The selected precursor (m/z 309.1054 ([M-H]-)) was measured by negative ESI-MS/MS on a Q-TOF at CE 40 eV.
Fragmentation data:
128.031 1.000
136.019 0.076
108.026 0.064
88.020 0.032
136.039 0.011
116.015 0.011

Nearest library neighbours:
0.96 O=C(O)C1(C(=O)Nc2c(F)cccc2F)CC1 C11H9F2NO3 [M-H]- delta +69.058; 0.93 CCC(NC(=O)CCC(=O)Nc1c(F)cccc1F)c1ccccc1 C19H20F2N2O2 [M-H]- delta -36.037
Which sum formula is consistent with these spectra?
C15H16F2N2O3
Substructure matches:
amide; benzene ring; aryl fluoride
Which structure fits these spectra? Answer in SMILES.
CC1OC2(C)CC1(NC(=O)C(=O)Nc1cccc(F)c1F)C2
Which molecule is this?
N'-(2,3-difluorophenyl)-N-{1,3-dimethyl-2-oxabicyclo[2.1.1]hexan-4-yl}ethanediamide
